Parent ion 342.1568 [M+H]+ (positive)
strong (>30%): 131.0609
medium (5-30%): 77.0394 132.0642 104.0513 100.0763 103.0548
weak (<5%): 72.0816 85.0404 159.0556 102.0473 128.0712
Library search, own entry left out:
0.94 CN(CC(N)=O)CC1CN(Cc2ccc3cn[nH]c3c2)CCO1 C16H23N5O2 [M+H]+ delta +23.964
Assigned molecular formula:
C17H19N5O3
Can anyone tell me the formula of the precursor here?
C17H20N5O3+
Loss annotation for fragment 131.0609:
C9H13N3O3
Are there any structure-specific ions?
100.0763 = methylene-morpholinium; 77.0394 = phenyl
Any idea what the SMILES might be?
Cc1nnc(C2CN(C(=O)Cc3ccc4cn[nH]c4c3)CC(C)O2)o1
Common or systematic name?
2-(1H-indazol-6-yl)-1-[(2R,6R)-2-methyl-6-(5-methyl-1,3,4-oxadiazol-2-yl)morpholin-4-yl]ethan-1-one
Instrument:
Bruker timsTOF Pro 2
CE:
60 eV
CCS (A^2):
175.6
